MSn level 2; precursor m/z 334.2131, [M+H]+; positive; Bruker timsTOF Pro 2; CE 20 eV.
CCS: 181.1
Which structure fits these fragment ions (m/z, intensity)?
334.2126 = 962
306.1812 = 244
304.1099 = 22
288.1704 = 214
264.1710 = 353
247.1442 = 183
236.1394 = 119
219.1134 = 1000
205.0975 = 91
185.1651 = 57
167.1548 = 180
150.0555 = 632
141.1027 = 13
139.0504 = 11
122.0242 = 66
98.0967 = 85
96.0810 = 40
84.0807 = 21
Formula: C18H27N3O3
Structure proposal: CCOc1ncccc1C(=O)N1CCCC(CNC(=O)C(C)C)C1
Which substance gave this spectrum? N-{[1-(2-ethoxypyridine-3-carbonyl)piperidin-3-yl]methyl}-2-methylpropanamide
